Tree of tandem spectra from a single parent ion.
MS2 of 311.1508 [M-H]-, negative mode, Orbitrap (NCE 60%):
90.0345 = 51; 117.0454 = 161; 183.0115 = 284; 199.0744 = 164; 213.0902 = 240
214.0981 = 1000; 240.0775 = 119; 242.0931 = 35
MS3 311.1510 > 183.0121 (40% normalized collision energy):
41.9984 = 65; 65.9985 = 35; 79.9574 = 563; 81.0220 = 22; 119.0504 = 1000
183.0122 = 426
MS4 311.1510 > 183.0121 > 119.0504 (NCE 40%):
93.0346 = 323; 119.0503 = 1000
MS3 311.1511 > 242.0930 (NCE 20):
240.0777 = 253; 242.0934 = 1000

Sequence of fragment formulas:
C17H19N4O2- -(C4H7N)-> C13H12N3O2-
Formula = C17H20N4O2
Smiles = CCc1cc(=O)nc(-c2cccc(NC(=O)C3CCCN3)c2)[nH]1
